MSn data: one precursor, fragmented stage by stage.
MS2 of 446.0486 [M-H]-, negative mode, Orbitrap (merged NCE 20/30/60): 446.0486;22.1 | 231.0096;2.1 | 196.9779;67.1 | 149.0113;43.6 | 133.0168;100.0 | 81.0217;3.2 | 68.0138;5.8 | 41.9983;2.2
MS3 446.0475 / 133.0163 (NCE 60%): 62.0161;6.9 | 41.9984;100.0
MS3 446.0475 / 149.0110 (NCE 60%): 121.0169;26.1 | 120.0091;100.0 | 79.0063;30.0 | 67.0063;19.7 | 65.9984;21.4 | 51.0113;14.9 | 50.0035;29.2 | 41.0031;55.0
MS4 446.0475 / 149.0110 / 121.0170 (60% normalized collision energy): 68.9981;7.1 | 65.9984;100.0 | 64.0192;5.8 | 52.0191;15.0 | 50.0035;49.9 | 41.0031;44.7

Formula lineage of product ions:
C19H16N3O6S2-, minus C12H13N2O4S2 gives C7H3NO2-
1. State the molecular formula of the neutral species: C19H17N3O6S2
2. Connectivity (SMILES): c1(=O)[nH]c2ccc(S(=O)(=O)N(Cc3ccc(OC)cc3OC)c3nccs3)cc2o1
3. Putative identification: N-(2,4-Dimethoxybenzyl)-2-oxo-N-(thiazol-2-yl)-2,3-dihydrobenzo[d]oxazole-6-sulfonamide
